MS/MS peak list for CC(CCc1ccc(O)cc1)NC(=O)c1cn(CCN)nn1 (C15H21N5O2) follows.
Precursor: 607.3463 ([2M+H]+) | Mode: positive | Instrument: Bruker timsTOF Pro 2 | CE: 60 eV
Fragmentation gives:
M/Z: 111.0558 107.0501 156.0900 166.1230 83.0602 68.0128 132.0541 85.0398 205.1339 98.0734 70.0279 191.0860 70.0642 131.0482 131.0606 161.0595 160.0812 86.0979
Abund: 1.00 0.93 0.13 0.11 0.06 0.05 0.04 0.04 0.03 0.03 0.02 0.02 0.02 0.02 0.02 0.02 0.02 0.02
annotation: - [C7H7O+] [C5H10N5O+] [C10H16NO+] - [C3H2NO+] - - - - [C3H4NO+] - [C4H8N+] [C9H7O+] - [C10H9O2+] - -
CCS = 236.7
